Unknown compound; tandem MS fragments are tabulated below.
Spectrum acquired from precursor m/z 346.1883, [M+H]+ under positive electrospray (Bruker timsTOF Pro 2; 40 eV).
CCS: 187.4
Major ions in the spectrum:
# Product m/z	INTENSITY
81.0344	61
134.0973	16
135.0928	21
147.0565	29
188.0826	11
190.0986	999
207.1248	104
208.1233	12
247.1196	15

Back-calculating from [M+H]+, 346.1883 - 1.0073 yields a neutral mass of 345.1810 Da.
10 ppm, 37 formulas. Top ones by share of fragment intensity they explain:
C14H24FN5O4 -0.6 ppm, 100%
C15H28N3O4P -2.1 ppm, 99%
C17H23N5O3 +2.7 ppm, 100%
Tie-break: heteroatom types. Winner C17H23N5O3 (+2.7 ppm, RDBE 9); runner-up C14H24FN5O4 needs more element kinds.
How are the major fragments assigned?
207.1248 C10H15N4O+, loss of C7H9NO2
190.0986 C10H12N3O+, loss of C7H12N2O2
81.0344 C5H5O+, loss of C12H19N5O2
Record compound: 3-[1-({[(furan-2-yl)methyl](methyl)carbamoyl}methyl)piperidin-3-yl]-1H-pyrazole-5-carboxamide [C17H23N5O3] CN(Cc1ccco1)C(=O)CN1CCCC(c2cc(C(N)=O)[nH]n2)C1
Mirror-image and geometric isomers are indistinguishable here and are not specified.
